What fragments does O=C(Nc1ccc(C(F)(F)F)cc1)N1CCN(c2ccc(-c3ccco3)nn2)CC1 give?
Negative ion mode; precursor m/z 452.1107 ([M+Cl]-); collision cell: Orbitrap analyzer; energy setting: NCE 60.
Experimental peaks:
TALL [>30%] | 160.051,229.108
MEDIUM [5-30%] | 160.038
